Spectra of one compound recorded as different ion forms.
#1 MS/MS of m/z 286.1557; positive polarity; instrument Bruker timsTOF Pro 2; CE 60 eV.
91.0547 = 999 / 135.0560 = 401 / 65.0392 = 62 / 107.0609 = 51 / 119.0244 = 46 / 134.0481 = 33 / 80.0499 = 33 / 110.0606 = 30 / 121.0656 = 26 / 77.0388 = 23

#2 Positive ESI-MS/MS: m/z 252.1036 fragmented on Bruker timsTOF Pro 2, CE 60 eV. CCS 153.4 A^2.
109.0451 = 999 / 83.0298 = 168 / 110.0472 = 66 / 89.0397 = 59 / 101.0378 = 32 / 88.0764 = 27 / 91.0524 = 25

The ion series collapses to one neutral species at 268.1219 from 286.1557 as [M+NH4]+, 268.1229 from 252.1036 as [M+H-NH3]+.
Q: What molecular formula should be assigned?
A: C13H17FN2O3
Q: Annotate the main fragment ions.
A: from the [M+H-NH3]+ precursor, 109.0451 C7H6F+, 101.0378 C8H5+
Q: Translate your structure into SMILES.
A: COCCN(CC(N)=O)C(=O)Cc1ccc(F)cc1
Q: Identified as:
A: 2-[2-(4-fluorophenyl)-N-(2-methoxyethyl)acetamido]acetamide
